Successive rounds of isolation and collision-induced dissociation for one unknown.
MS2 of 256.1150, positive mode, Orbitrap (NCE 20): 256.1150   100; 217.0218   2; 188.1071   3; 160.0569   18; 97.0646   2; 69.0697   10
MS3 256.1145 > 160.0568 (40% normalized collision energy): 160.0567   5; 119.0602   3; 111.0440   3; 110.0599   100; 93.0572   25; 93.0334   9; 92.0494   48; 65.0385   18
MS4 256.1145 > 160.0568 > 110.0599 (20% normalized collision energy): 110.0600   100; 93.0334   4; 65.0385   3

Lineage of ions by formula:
C13H16F2NO2+ -(C6H8O)-> C7H8F2NO+ -(CF2)-> C6H8NO+
adduct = [M+H]+
formula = C13H15F2NO2
smiles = C1(C(=O)Nc2ccc(OC(F)F)cc2)CCCC1
